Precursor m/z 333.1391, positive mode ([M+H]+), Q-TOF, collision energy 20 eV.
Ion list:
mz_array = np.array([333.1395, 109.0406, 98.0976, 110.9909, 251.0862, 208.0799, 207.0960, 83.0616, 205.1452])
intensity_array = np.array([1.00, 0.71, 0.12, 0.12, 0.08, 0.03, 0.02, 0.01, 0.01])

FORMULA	C16H20N4O2S
SMILES	Cn1cc(C(=O)NCC2CCN(C(=O)c3ccsc3)CC2)cn1
